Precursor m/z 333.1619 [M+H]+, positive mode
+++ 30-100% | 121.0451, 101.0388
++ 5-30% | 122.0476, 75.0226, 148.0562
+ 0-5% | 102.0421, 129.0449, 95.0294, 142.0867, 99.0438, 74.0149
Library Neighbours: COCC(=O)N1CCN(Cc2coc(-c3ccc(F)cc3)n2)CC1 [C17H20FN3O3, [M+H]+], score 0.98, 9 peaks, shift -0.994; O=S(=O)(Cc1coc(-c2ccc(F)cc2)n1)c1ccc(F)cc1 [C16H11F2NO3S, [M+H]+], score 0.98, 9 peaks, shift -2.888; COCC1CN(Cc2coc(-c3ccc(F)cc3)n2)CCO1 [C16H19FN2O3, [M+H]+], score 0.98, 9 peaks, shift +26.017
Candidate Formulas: C11H21FN8OS (+1.0 ppm), C18H21FN2O3 (+3.0 ppm), C13H21F5N2O2 (+6.9 ppm), C18H24ClF3 (+8.3 ppm); 53 CHNOPSFCl formulas within 10 ppm
Formula: C18H21FN2O3
Smiles: CCOC(=O)C1CCN(Cc2coc(-c3ccc(F)cc3)n2)CC1
Instrument: Bruker timsTOF Pro 2
Collision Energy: 60 eV
Ccs: 182.4
